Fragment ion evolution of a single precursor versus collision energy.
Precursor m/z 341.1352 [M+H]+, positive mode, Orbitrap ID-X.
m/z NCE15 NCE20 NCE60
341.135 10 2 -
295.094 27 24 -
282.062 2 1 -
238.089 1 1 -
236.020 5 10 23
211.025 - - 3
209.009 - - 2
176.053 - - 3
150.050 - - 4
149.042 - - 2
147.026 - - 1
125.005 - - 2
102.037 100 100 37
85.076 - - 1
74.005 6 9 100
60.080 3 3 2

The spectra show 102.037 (C4H8NS+) as the strongest signal at low energy, with 74.005 (C2H4NS+) taking its place at high energy.
- What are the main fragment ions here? 295.094 C14H19N2OS2+; 236.020 C11H10NOS2+; 102.037 C4H8NS+; 74.005 C2H4NS+
- Which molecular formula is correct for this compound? C16H24N2O2S2
- Connectivity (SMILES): CCN(C)C(=S)Nc1sc2c(c1C(=O)OCC)C(C)CCC2
- Compound: ethyl 2-({[ethyl(methyl)amino]carbothioyl}amino)-4-methyl-4,5,6,7-tetrahydro-1-benzothiophene-3-carboxylate
